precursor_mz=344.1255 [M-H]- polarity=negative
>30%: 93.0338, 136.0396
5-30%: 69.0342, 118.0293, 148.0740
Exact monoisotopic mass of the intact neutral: 345.1325. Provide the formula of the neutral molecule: C17H19N3O5. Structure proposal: Cc1nc(COc2ccccc2C(=O)N2CCC(C)(C(=O)O)C2)no1. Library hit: 3-methyl-1-{2-[(5-methyl-1,2,4-oxadiazol-3-yl)methoxy]benzoyl}pyrrolidine-3-carboxylic acid. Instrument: Bruker timsTOF Pro 2. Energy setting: 60 eV. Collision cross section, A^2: 190.1.
